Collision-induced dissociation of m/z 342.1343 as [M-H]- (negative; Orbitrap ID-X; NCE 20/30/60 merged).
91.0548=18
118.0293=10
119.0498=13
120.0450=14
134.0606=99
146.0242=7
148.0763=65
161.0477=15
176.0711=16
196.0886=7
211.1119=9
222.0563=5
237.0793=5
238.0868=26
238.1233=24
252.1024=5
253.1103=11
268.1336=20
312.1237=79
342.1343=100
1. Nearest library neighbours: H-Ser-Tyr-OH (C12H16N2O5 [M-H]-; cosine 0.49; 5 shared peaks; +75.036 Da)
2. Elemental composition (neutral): C19H21NO5
3. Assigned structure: COc1ccc(C(CO)N(C)C(=O)c2cc(C(=O)O)ccc2C)cc1
